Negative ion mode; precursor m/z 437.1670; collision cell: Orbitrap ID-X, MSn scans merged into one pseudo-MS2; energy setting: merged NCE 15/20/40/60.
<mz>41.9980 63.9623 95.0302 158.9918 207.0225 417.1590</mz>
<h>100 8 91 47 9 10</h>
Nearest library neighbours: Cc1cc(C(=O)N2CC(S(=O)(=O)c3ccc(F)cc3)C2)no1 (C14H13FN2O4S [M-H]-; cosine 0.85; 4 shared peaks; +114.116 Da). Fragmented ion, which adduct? [M-H]-. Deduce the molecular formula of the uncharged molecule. C20H27FN4O4S. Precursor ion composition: C20H26FN4O4S-. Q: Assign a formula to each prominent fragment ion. 417.1590 C20H25N4O4S-; 207.0225 C9H7N2O2S-; 158.9918 C6H4FO2S-; 95.0302 C6H4F-; 63.9623 O2S-; 41.9980 CNO-. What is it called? 3-[2-(4-FLUOROBENZENESULFONYL)ETHYL]-N-[3-(3-METHYLPIPERIDIN-1-YL)PROPYL]-1,2,4-OXADIAZOLE-5-CARBOXAMIDE. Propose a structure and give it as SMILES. CC1CCCN(CCCNC(=O)c2nc(CCS(=O)(=O)c3ccc(F)cc3)no2)C1.
